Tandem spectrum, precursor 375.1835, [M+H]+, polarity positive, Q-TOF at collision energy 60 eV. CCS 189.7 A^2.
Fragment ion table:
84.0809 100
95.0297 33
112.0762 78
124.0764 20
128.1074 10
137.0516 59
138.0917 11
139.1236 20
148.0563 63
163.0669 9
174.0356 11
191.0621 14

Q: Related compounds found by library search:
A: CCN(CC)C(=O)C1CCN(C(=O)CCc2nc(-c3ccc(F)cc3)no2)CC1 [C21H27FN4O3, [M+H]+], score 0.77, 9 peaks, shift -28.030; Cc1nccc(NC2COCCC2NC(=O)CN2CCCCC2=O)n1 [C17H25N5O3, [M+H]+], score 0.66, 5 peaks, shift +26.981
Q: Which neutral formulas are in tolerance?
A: C19H23FN4O3 (+2.2 ppm), C14H32ClN2O5P (+6.6 ppm), C19H26ClF3N2 (+6.8 ppm); 80 CHNOPSFCl formulas within 10 ppm
Q: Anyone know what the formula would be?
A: C19H23FN4O3
Q: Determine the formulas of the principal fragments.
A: 139.1236 C8H15N2+; 137.0516 C7H6FN2+; 112.0762 C6H10NO+; 95.0297 C6H4F+; 84.0809 C5H10N+
Q: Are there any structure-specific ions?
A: 84.0809 = tetrahydropyridinium (piperidine type)
Q: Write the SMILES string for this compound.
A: CCNC(=O)C1CCCN(C(=O)CCc2nc(-c3ccc(F)cc3)no2)C1
